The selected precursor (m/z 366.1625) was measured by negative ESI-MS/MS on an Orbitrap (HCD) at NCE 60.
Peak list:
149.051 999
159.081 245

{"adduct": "[M-H]-", "candidate_formulas": "C21H22FN3O2 (+0.5 ppm), C13H23F6N3O2 (+0.9 ppm), C10H25ClF3N7O2 (-3.4 ppm), C11H23F2N9OS (-4.5 ppm); 29 CHNOPSFCl formulas within 5 ppm", "formula": "C21H22FN3O2", "groups": "amide; benzene ring; imidazole; aryl fluoride", "smiles": "Cn1c(CNC(=O)C2(c3ccccc3)CCOCC2)nc2cc(F)ccc21"}
